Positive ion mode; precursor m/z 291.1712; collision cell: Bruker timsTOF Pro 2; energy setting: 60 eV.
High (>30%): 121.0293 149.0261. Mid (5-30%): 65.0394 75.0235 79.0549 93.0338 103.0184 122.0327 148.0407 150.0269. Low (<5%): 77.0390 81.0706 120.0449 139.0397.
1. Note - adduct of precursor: [M+H]+
2. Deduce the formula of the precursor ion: C16H23N2O3+
3. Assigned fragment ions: 148.0407 C8H6NO2+; 121.0293 C7H5O2+; 103.0184 C7H3O+; 93.0338 C6H5O+; 75.0235 C6H3+
4. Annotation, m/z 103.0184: C7H3O+
5. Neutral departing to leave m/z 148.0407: C8H17NO
6. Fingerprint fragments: 77.0390 = phenyl
7. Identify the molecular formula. C16H22N2O3
8. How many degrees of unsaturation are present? 7
9. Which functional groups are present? carboxylic acid; amide; primary amine; benzene ring
10. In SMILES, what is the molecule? c1cc(C(=O)NC(CN)C2CCCCC2)ccc1C(=O)O
